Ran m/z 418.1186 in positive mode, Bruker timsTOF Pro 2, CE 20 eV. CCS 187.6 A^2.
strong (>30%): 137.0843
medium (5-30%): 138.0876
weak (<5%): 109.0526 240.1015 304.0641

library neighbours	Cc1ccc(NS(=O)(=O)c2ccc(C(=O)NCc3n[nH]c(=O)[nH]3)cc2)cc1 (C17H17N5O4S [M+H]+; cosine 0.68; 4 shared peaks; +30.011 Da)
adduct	[M+H]+
formula	C18H19N5O5S
name	4-[(4-ethoxyphenyl)sulfamoyl]-N-[(5-oxo-4,5-dihydro-1H-1,2,4-triazol-3-yl)methyl]benzamide
smiles	CCOc1ccc(NS(=O)(=O)c2ccc(C(=O)NCc3n[nH]c(=O)[nH]3)cc2)cc1
